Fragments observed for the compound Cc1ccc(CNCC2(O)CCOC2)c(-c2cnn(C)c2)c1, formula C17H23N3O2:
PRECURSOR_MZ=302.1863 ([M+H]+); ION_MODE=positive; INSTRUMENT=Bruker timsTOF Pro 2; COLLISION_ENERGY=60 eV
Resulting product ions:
{"peak_list": [[91.0548, 12, "C7H7+"], [115.0546, 30, "C9H7+"], [117.0702, 38, "C9H9+"], [128.0600, 7], [129.0681, 13], [130.0734, 9], [143.0731, 11, "C10H9N+"], [144.0811, 16, "C10H10N+"], [155.0610, 14, "C10H7N2+"], [157.0887, 7, "C11H11N+"], [158.0967, 8, "C11H12N+"], [169.0763, 100, "C11H9N2+"]]}
Collision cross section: 174.3
